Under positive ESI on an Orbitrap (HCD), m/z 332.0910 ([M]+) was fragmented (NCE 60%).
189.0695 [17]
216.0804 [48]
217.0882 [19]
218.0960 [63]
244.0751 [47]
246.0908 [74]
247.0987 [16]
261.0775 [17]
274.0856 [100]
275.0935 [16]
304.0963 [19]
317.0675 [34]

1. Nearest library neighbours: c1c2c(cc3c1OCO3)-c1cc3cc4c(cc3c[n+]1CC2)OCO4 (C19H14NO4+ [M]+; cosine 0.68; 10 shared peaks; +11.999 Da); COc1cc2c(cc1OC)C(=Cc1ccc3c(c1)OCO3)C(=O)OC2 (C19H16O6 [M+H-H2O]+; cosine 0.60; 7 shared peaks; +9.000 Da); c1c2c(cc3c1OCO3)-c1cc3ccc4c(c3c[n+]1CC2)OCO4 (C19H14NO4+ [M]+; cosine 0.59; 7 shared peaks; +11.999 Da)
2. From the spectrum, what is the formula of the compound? C20H14NO4+
3. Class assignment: Benzophenanthridine alkaloids / Quaternary benzophenanthridine alkaloids
4. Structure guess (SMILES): C[n+]1cc2c3c(ccc2c2ccc4cc5c(cc4c21)OCO5)OCO3
5. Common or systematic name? Sanguinarine
6. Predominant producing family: Papaveraceae
